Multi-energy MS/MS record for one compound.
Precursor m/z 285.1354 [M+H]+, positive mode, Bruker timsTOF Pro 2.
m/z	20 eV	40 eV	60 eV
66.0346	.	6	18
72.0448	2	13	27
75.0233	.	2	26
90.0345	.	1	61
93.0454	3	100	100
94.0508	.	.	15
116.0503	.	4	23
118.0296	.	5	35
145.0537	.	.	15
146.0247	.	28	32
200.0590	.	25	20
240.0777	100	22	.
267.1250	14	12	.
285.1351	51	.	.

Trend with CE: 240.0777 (C13H10N3O2+) dominant early, 93.0454 (C5H5N2+) dominant late.
1. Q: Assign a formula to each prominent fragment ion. 267.1250 C15H15N4O+, 240.0777 C13H10N3O2+, 146.0247 C8H4NO2+, 118.0296 C7H4NO+, 116.0503 C8H6N+, 93.0454 C5H5N2+, 90.0345 C6H4N+, 75.0233 C6H3+
2. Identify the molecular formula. C15H16N4O2
3. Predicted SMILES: c1cc(C(=O)Nc2cccc(C(=O)N(C)C)c2)nc(C)n1
